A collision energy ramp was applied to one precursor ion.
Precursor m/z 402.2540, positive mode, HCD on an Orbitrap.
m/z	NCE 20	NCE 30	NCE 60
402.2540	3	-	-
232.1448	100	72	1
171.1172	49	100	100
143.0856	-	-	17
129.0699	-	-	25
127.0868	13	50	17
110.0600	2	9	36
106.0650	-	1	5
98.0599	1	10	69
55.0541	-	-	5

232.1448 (C13H18N3O+) is most intense at low collision energy but is overtaken by 171.1172 (C13H15+) at high collision energy.
Question: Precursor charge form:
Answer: [M+H]+
Question: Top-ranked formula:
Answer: C26H31N3O
Question: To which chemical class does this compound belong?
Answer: Azolidines / Imidazolidines
Question: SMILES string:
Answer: O=C1NCN(c2ccccc2)C12CCN(C1CCC3CCCc4cccc1c43)CC2
